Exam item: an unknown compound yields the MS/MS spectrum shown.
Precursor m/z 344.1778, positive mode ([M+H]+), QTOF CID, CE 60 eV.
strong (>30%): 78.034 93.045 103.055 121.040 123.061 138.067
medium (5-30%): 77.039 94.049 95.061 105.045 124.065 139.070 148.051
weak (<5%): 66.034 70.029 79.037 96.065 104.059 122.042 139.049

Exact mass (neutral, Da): 343.1696
Best-matching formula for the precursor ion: C19H23FN3O2+
Assign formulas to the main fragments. 138.067 C6H8N3O+; 123.061 C8H8F+; 121.040 C6H5N2O+; 105.045 C6H5N2+; 78.034 C5H4N+
What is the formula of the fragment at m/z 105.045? C6H5N2+
Proposed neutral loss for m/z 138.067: C13H15FO
Anything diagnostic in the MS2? 77.039 = phenyl
Suggest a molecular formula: C19H22FN3O2
Calc. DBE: 10
What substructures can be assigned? amide, benzene ring, pyridine, aryl fluoride
Putative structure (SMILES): CC(NC(=O)c1ccc(NC(=O)C(C)(C)C)nc1)c1ccc(F)cc1
